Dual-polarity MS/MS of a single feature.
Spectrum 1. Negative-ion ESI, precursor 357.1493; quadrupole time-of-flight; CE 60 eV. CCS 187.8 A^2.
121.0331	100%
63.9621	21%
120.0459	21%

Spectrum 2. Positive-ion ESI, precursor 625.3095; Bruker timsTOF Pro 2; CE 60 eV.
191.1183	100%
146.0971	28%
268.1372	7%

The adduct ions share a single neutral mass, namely 312.1511 from 357.1493 as [M+HCOO]-; 312.1511 from 625.3095 as [2M+H]+.
FORMULA	C15H24N2O3S
FRAGMENTS	from the [2M+H]+ precursor, 268.1372 C14H22NO2S+; 191.1183 C11H15N2O+; 146.0971 C10H12N+
SMILES	C(CC)(Nc1ccc(CS(=O)(=O)C(C)(C)C)cc1)C(N)=O
NAME	2-({4-[(2-methylpropane-2-sulfonyl)methyl]phenyl}amino)butanamide
